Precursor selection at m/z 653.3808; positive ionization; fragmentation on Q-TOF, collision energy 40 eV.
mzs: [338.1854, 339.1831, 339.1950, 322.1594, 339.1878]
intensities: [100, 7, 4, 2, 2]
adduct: [2M+Na]+
formula: C18H25N3O2
